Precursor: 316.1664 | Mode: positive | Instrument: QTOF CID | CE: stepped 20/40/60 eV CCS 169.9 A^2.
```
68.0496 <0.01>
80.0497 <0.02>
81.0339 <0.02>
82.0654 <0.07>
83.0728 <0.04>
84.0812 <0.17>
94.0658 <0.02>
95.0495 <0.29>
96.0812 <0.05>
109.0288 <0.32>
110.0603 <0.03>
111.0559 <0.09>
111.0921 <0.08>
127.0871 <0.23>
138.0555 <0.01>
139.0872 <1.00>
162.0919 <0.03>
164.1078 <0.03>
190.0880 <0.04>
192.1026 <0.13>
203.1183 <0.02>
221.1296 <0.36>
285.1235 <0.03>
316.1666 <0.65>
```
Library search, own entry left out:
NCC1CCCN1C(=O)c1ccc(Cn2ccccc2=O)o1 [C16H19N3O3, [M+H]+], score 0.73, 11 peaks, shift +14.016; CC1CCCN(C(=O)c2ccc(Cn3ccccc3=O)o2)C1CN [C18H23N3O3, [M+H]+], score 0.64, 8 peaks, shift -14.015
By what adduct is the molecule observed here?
[M+H]+
Best-fit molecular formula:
C17H21N3O3
Label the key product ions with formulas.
221.1296 C12H17N2O2+, 192.1026 C11H14NO2+, 139.0872 C7H11N2O+, 127.0871 C6H11N2O+, 111.0559 C5H7N2O+, 109.0288 C6H5O2+, 95.0495 C6H7O+, 84.0812 C5H10N+
Are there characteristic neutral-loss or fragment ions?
84.0812 = tetrahydropyridinium (piperidine type)
Rings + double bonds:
9
Which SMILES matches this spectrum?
CNC1CCCN(C(=O)c2ccc(Cn3ccccc3=O)o2)C1
